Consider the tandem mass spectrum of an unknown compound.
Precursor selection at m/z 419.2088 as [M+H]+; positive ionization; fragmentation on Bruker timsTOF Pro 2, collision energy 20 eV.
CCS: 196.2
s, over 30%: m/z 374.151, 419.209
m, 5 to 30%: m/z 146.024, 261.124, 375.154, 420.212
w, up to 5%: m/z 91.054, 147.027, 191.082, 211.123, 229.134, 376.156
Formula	C24H26N4O3
Smiles	CN(C)C(=O)c1ccc(NC(=O)C2CCOC2c2cnn(Cc3ccccc3)c2)cc1
